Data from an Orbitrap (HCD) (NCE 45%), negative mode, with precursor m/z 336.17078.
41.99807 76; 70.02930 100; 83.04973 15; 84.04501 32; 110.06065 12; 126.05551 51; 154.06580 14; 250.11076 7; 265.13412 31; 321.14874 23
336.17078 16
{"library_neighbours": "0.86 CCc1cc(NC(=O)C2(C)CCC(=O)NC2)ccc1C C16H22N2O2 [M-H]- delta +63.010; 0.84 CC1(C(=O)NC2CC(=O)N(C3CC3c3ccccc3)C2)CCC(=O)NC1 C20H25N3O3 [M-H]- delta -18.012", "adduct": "[M-H]-", "neutral_mass": "337.1790", "formula": "C20H23N3O2", "neutral_losses": "CH3 (a methyl radical) to 321.14874", "diagnostic_ions": "41.99807 = cyanate", "groups": "amide; lactam; benzene ring; pyridine", "smiles": "CC(NC(=O)C1(C)CCC(=O)NC1)c1ccc(-c2cccnc2)cc1"}
